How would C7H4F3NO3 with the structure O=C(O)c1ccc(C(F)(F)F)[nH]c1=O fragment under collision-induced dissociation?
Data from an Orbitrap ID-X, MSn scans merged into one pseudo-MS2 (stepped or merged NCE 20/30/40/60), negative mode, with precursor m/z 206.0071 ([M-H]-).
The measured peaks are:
S, >30%:
162.0167 68.9955
M, 5-30%:
206.0069 92.0141
W, <5%:
41.0031 66.9988 50.0034 115.0000
